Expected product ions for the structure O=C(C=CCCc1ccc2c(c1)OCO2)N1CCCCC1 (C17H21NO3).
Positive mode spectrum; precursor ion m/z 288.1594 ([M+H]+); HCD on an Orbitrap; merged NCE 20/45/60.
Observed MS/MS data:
minor [0-5%]: 77.0384, 79.0540, 95.0489, 105.0333
intermediate [5-30%]: 86.0961, 138.0912
dominant [30-100%]: 135.0438, 288.1598
